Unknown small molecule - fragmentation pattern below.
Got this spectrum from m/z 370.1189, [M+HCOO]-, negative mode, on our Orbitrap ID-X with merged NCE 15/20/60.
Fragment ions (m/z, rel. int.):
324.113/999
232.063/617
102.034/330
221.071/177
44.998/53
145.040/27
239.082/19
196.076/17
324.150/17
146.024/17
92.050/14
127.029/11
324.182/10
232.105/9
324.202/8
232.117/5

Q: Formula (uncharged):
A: C21H15N3O
Q: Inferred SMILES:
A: N#Cc1ccc(C=Nc2ccccc2C(=O)Nc2ccccc2)cc1
